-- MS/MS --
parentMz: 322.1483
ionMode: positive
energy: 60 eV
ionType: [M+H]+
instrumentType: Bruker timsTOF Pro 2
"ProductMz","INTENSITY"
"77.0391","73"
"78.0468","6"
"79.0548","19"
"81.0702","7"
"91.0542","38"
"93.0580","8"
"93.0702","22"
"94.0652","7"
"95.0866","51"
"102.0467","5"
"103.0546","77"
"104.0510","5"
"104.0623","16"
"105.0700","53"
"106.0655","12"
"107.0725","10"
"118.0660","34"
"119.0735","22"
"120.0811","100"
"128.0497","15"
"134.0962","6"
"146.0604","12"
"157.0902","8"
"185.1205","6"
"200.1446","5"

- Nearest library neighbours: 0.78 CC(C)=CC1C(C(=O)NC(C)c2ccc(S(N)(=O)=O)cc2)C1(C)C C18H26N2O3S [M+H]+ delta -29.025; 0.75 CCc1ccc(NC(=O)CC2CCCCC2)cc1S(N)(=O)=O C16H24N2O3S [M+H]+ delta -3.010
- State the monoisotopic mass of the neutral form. 321.1399
- Proposed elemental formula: C17H23NO3S
- Ion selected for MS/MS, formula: C17H24NO3S+
- MS2 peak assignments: 120.0811 C8H10N+, 103.0546 C8H7+, 77.0391 C6H5+
- Proposed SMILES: Cc1c(CS(C)(=O)=O)cccc1NC(=O)CC1=CCCCC1
- What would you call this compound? 2-(cyclohex-1-en-1-yl)-N-[3-(methanesulfonylmethyl)-2-methylphenyl]acetamide
